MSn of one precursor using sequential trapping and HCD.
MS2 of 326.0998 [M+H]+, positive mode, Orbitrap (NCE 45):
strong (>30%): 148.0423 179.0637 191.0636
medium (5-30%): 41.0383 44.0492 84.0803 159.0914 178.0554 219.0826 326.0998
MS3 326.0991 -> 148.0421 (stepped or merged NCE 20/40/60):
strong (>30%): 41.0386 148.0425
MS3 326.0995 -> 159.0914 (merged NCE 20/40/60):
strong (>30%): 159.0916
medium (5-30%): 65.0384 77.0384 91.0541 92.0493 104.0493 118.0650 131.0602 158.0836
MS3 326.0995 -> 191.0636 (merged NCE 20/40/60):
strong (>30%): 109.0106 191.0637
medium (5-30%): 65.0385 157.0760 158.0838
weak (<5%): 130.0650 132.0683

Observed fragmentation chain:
C14H20N3O2S2+ -(C9H10N2S)-> C5H10NO2S+
C14H20N3O2S2+ -(C4H9NO2S)-> C10H11N2S+
Which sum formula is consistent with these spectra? C14H19N3O2S2
In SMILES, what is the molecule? Cc1nn(CCNS(=O)(=O)C2CC2)c(C)c1-c1cccs1
